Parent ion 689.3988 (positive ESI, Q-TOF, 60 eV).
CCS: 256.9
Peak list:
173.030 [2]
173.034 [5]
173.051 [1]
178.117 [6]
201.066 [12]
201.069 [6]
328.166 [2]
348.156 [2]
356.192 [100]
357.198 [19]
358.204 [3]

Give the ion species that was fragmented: [2M+Na]+. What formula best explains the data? C18H27N3O3. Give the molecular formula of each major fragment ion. 201.066 C11H9N2O2+, 173.034 C9H5N2O2+. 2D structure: CCOc1ncc(C)cc1NC(=O)N1CCCC2(CCOCC2)C1.
